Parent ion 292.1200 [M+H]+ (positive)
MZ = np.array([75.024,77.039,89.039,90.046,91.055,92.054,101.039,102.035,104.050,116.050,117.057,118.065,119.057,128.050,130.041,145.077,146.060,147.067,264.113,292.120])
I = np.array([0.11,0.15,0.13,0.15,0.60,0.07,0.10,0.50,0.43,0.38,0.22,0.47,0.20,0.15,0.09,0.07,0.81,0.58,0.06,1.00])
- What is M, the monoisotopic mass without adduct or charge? 291.1120
- Based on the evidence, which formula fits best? C16H13N5O
- Precursor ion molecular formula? C16H14N5O+
- What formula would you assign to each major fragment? 147.067 C7H7N4+; 146.060 C9H8NO+; 118.065 C8H8N+; 102.035 C7H4N+; 91.055 C7H7+
- SMILES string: N#Cc1cccc(OCCn2nnc(-c3ccccc3)n2)c1
- Instrument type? Bruker timsTOF Pro 2
- Which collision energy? 20/40/60 eV combined
- Collision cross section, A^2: 166.0
